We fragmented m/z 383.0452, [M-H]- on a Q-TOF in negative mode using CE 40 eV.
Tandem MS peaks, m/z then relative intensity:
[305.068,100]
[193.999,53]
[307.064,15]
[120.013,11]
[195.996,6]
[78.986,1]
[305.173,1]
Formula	C14H16ClF3N2O3S
Smiles	CS(=O)(=O)N1CCCC(C(=O)Nc2ccc(Cl)c(C(F)(F)F)c2)C1
Name	N-[4-chloro-3-(trifluoromethyl)phenyl]-1-methanesulfonylpiperidine-3-carboxamide
